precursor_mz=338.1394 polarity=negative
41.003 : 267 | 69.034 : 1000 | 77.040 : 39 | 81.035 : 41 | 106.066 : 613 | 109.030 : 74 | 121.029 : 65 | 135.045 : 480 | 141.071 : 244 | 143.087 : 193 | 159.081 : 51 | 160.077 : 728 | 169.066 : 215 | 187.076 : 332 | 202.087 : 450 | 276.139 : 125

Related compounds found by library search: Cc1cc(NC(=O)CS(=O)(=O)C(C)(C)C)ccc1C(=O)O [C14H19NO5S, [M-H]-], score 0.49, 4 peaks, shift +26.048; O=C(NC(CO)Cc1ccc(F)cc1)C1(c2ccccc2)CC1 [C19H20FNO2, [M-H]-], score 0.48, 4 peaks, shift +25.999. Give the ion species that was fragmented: [M-H]-. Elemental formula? C20H21NO4. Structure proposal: Cc1ccc(NC(=O)CCCC(=O)OCC(=O)c2ccccc2)cc1. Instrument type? Orbitrap ID-X, MSn scans merged into one pseudo-MS2. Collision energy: merged NCE 15/20/40/60.
